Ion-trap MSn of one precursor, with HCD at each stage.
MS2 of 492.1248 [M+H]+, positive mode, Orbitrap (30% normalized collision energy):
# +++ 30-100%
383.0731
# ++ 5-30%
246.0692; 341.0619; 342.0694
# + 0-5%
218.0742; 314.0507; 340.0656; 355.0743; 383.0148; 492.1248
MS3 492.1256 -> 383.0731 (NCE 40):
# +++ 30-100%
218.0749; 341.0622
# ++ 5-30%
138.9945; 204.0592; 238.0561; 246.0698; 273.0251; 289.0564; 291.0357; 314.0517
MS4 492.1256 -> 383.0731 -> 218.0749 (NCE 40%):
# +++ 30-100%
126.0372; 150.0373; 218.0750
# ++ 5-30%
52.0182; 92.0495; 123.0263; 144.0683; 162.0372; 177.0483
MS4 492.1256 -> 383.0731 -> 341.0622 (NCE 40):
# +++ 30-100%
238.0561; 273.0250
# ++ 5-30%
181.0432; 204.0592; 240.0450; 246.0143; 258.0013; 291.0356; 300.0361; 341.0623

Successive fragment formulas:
C25H23ClN5O2S+ -(C6H7NO)-> C19H16ClN4OS+ -(C8H4ClNO)-> C11H12N3S+
C25H23ClN5O2S+ -(C6H7NO)-> C19H16ClN4OS+ -(C2H2O)-> C17H14ClN4S+
1. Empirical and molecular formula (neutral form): C25H22ClN5O2S
2. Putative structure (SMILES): Cc1sc2c(c1C)C(c1ccc(Cl)cc1)=NC(CC(=O)Nc1ccc(O)cc1)c1nnc(C)n1-2
3. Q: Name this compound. birabresib
